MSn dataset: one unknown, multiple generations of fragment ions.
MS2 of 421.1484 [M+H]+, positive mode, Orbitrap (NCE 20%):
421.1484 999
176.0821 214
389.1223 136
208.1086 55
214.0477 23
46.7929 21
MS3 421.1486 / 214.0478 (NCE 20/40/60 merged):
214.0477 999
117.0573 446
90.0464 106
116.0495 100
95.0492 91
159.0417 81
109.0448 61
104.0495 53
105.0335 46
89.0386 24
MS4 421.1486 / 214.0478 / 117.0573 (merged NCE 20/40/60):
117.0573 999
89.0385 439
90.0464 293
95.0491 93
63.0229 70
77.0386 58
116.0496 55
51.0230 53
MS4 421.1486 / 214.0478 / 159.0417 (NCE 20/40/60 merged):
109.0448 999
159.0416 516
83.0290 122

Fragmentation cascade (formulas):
C20H20F3N4O3+, minus C10H13N3O2 gives C10H7F3NO+, minus C2F3O gives C8H7N+
C20H20F3N4O3+, minus C10H13N3O2 gives C10H7F3NO+, minus C2HNO gives C8H6F3+
Q: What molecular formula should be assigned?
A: C20H19F3N4O3
Q: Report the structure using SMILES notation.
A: COCCN(C)c1ccc(NC(=O)c2nc(-c3ccccc3)oc2C(F)(F)F)cn1
Q: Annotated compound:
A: DGAT1-IN-3
